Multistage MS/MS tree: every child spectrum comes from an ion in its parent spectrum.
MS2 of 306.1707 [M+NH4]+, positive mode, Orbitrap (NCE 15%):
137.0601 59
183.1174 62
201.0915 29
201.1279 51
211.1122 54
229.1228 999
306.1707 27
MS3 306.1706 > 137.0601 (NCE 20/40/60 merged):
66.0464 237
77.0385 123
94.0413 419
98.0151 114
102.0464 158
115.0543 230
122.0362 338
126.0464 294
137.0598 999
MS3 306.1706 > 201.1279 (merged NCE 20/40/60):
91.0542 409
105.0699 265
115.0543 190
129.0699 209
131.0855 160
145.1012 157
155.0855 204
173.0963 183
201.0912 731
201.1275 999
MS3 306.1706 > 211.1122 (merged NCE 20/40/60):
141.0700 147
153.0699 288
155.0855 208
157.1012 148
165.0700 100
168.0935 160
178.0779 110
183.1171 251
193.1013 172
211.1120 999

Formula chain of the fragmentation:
C17H24NO4+ -(C9H15NO2)-> C8H9O2+
C17H24NO4+ -(C3H7NO3)-> C14H17O+
C17H24NO4+ -(C2H9NO3)-> C15H15O+
{"formula": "C17H20O4", "smiles": "C=C1C(=O)OC2C1CCC(=C)C1CC(OC(C)=O)C(=C)C12", "name": "Zaluzanin D", "main_family": "Asteraceae"}
